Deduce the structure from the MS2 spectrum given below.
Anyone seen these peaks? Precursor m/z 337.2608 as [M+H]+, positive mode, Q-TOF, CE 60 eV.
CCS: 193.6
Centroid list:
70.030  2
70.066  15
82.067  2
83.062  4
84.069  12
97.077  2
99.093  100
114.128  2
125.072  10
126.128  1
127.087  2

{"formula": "C18H32N4O2", "smiles": "C=CC(C)NC(=O)N1CCN(CC(=O)N2CC(C)CC(C)C2)CC1"}
